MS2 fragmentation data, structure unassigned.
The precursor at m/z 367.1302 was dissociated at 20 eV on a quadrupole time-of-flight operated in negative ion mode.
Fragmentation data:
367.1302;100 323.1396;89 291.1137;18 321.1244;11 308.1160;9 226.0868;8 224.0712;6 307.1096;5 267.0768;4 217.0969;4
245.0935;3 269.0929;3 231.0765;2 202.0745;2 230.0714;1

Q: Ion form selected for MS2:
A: [M-H]-
Q: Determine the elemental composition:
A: C20H20N2O5
Q: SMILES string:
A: COc1ccc(C(=O)N2CCCC2)cc1NC(=O)c1ccc(C(=O)O)cc1
